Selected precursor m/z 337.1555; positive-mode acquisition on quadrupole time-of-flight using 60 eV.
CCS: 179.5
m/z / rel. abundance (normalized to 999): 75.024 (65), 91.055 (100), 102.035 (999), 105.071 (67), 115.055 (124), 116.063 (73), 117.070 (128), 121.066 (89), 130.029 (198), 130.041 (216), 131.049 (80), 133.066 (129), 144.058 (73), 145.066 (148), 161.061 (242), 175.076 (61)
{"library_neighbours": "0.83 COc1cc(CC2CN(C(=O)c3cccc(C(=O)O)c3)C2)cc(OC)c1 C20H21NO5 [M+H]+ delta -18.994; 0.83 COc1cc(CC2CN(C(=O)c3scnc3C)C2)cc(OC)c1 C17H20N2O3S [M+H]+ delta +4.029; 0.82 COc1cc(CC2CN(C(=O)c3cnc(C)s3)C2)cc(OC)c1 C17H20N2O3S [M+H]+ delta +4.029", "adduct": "[M+H]+", "neutral_mass": "336.1474", "formula": "C20H20N2O3", "rdbe": "12", "smiles": "COc1cc(CC2CN(C(=O)c3ccc(C#N)cc3)C2)cc(OC)c1", "name": "4-{3-[(3,5-dimethoxyphenyl)methyl]azetidine-1-carbonyl}benzonitrile"}
